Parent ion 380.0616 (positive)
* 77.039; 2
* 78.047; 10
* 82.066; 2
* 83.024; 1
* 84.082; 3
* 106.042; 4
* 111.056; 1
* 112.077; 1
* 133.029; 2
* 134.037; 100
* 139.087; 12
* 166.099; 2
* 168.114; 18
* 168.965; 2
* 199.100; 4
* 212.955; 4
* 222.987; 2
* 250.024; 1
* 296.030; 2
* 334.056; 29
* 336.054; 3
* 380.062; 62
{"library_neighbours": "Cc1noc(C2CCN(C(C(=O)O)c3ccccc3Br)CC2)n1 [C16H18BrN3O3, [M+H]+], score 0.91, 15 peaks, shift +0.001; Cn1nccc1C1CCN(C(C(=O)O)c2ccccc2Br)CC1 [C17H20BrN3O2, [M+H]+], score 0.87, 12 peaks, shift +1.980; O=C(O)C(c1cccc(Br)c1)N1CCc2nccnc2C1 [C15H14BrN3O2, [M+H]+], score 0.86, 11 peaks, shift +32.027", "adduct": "[M+H]+", "neutral_mass": "379.0532", "formula": "C16H18BrN3O3", "precursor_ion": "C16H19BrN3O3+", "neutral_losses": "CH2O2 (formic acid (or H2O + CO)) to 334.056", "diagnostic_ions": "84.082 = tetrahydropyridinium (piperidine type), 77.039 = phenyl", "smiles": "Cc1noc(C2CCCN(C(C(=O)O)c3ccccc3Br)C2)n1", "instrument": "Bruker timsTOF Pro 2", "collision_energy": "stepped 20/40/60 eV", "ccs": "179.3"}
